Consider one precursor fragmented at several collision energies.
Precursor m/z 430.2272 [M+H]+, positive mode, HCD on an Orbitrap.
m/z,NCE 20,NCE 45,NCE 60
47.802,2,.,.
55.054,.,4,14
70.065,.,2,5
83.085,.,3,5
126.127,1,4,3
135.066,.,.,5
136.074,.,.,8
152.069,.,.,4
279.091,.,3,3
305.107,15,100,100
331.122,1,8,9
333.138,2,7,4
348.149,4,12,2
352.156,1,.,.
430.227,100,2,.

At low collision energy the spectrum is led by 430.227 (C22H32N5O2S+); at high energy, 305.107 (C14H17N4O2S+) takes over.
Give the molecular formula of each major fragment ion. 348.149 C16H22N5O2S+, 305.107 C14H17N4O2S+, 55.054 C4H7+. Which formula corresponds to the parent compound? C22H31N5O2S. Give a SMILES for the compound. Cc1ccc(S(=O)(=O)c2cnc(N3CCN(C4CCCCC4)CC3)nc2N)cc1C. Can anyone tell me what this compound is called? 2-(4-CYCLOHEXYLPIPERAZIN-1-YL)-5-(3,4-DIMETHYLBENZENESULFONYL)PYRIMIDIN-4-AMINE.
